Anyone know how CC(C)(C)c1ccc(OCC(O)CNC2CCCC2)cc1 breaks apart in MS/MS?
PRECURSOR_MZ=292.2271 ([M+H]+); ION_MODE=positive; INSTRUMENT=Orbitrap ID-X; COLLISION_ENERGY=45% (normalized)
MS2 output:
(56.0493,57%) "C3H6N+"
(57.0696,85%) "C4H9+"
(69.0696,29%) "C5H9+"
(74.0597,77%) "C3H8NO+"
(98.0960,28%) "C6H12N+"
(105.0698,15%) "C8H9+"
(133.0646,100%) "C9H9O+"
(142.1229,16%) "C8H16NO+"
(163.1112,18%) "C11H15O+"
(168.1017,25%) "C9H14NO2+"
(189.1274,40%) "C13H17O+"
(224.1650,26%) "C13H22NO2+"
(292.2276,28%) "C18H30NO2+"
